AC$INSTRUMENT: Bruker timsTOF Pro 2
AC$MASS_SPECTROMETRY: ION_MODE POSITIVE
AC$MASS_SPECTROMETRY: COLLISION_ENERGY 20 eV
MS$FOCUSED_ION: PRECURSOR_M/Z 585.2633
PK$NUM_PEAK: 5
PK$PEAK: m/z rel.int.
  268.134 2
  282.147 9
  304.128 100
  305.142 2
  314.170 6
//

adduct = [2M+Na]+
formula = C13H19N3O4
